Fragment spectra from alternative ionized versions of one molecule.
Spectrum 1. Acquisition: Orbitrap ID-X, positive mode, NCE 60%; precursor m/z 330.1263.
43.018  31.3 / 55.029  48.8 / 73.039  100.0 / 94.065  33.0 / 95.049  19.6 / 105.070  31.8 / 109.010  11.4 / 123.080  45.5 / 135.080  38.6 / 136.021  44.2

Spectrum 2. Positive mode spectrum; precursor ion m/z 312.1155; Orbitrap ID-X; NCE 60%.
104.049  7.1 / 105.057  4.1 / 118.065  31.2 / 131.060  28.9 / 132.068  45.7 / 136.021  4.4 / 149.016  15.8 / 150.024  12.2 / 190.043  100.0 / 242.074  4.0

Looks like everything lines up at 329.1190 from 330.1263 as [M+H]+; 329.1188 from 312.1155 as [M+H-H2O]+ neutral.
Q: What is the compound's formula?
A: C17H19N3O2S
Q: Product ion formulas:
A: from the [M+H]+ precursor, 136.021 C7H6NS+; 135.080 C9H11O+; 123.080 C8H11O+; 73.039 C2H5N2O+; 55.029 C2H3N2+
Q: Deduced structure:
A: N(NC(=O)COc1cc(C)ccc1C)C(=S)Nc1ccccc1
